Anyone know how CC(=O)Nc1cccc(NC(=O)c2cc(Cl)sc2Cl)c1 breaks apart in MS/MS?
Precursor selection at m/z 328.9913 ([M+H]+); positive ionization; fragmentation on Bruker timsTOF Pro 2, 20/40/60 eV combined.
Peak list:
(106.9452 32)
(150.9176 22) C4HCl2S+
(177.0666 28) C9H9N2O2+
(178.9126 100) C5HCl2OS+
(310.9804 24) C13H9Cl2N2OS+
(328.9916 59) C13H11Cl2N2O2S+
CCS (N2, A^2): 170.1
